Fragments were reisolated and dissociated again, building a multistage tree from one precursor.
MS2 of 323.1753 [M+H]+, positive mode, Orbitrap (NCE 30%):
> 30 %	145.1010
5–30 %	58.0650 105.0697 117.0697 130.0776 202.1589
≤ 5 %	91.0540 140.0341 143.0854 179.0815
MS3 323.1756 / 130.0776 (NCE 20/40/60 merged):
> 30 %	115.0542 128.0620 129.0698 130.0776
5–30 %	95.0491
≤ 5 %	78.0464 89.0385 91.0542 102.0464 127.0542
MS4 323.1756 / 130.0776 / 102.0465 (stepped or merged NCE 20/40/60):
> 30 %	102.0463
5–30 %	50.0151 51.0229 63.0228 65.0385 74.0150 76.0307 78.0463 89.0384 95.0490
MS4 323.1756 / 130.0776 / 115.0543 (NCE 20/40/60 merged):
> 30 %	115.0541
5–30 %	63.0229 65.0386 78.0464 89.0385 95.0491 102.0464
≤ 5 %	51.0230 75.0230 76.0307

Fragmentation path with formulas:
C20H23N2O2+, minus C10H13N2O2 gives C10H10+, minus C2H4 gives C8H6+
C20H23N2O2+, minus C10H13N2O2 gives C10H10+, minus CH3 gives C9H7+
Which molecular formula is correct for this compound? C20H22N2O2. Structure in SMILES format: Cc1ccccc1C1CC(N(C(=O)c2ncccc2O)C2CC2)C1.
